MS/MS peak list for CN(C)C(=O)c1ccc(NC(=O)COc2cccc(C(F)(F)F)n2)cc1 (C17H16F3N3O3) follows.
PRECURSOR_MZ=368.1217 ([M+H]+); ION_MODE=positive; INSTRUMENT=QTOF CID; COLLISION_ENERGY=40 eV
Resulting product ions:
72.046 (5), 78.035 (3), 120.045 (16), 128.031 (92), 132.045 (18), 146.022 (22), 148.038 (24), 160.040 (9), 164.032 (3), 165.103 (3), 176.033 (100), 177.103 (12), 204.028 (3)
